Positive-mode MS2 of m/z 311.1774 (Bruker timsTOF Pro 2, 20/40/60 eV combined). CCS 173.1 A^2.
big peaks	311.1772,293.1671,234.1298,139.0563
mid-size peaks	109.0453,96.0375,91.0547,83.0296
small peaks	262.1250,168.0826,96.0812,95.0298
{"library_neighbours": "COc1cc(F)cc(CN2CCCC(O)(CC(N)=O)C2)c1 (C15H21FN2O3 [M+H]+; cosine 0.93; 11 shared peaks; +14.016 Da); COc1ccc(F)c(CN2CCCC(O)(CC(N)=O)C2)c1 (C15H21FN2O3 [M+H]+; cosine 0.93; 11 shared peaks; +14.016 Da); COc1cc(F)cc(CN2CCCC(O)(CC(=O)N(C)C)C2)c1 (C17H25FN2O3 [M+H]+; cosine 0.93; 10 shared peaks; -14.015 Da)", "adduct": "[M+H]+", "neutral_mass": "310.1693", "candidate_formulas": "C16H23FN2O3 (+2.7 ppm), C13H28Cl2N4 (+3.3 ppm), C11H24ClFN6O (+5.5 ppm), C24H22 (-6.5 ppm), C13H27FN2O3S (-8.1 ppm); 26 CHNOPSFCl formulas within 10 ppm", "formula": "C16H23FN2O3", "precursor_ion": "C16H24FN2O3+", "fragments": "293.1671 C16H22FN2O2+, 234.1298 C14H17FNO+, 139.0563 C8H8FO+, 109.0453 C7H6F+, 96.0812 C6H10N+, 96.0375 C6H5F+, 91.0547 C7H7+, 83.0296 C5H4F+", "smiles": "CNC(=O)CC1(O)CCCN(Cc2cc(F)cc(OC)c2)C1"}
